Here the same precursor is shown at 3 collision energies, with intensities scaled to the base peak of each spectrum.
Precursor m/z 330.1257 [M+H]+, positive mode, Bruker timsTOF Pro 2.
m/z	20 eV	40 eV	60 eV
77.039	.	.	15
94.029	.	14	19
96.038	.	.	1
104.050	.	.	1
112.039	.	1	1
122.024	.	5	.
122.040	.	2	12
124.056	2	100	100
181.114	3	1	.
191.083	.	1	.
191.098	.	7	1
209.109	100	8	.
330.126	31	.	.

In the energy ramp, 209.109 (C11H14FN2O+) starts as the base peak and 124.056 (C7H7FN+) ends as it.
Q: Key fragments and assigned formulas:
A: 209.109 C11H14FN2O+, 124.056 C7H7FN+, 122.040 C7H5FN+
Q: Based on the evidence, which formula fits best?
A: C17H16FN3O3
Q: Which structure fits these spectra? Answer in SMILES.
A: CN(C(=O)c1ncccc1O)C1CCN(c2ccccc2F)C1=O
Q: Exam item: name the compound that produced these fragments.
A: N-[1-(2-fluorophenyl)-2-oxopyrrolidin-3-yl]-3-hydroxy-N-methylpyridine-2-carboxamide
